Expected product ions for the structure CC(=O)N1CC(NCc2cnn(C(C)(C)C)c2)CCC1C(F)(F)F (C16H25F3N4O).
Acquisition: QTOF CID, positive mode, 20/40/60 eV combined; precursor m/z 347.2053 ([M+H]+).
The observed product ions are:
mz,intensity,formula
81.0451,100,C4H5N2+
137.1086,97,
152.0693,18,C6H9F3N+
211.1061,3,C8H14F3N2O+
194.0800,3,C8H11F3NO+
291.1439,2,C12H18F3N4O+
